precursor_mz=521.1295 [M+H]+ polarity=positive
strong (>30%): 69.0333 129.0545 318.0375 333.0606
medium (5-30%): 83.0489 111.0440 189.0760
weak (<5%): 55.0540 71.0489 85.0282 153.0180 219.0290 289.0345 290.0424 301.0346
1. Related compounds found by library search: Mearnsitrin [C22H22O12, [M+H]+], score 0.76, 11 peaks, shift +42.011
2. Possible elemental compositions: C24H24O13 (+1.0 ppm), C14H21F5N10O2S2 (+2.3 ppm), C29H21ClN6S (-2.8 ppm), C23H20ClF3N6O3 (-2.9 ppm); 298 CHNOPSFCl formulas within 5 ppm
3. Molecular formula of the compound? C24H24O13
4. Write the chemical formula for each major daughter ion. 333.0606 C16H13O8+; 129.0545 C6H9O3+; 69.0333 C4H5O+
5. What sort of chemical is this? Flavonoid glycosides
6. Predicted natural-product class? Shikimates and Phenylpropanoids / Flavonoids
7. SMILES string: COc1c(O)cc(-c2oc3cc(O)cc(O)c3c(=O)c2OC2OC(C)C(OC(C)=O)C(O)C2O)cc1O
8. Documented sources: Syzygium cumini
9. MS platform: Orbitrap ID-X
10. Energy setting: merged NCE 15/20/30/60
